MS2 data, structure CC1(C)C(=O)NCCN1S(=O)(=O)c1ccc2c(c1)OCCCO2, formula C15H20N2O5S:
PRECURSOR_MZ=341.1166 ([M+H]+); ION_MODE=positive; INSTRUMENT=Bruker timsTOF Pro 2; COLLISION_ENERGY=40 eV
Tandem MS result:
major (above 30% of base peak) at m/z 107.013 [C6H3O2+],149.060 [C9H9O2+].
moderate (5-30%) at m/z 77.039 [C6H5+],91.055 [C7H7+],111.092 [C6H11N2+],112.076 [C6H10NO+],163.054,165.055,177.067,181.032 [C9H9O2S+],197.027 [C9H9O3S+],213.022 [C9H9O4S+],256.065 [C11H14NO4S+],313.122 [C14H21N2O4S+].
minor (below 5%) at m/z 70.066 [C4H8N+],84.082 [C5H10N+],93.033 [C6H5O+],93.070 [C7H9+],103.054 [C8H7+],121.029 [C7H5O2+].
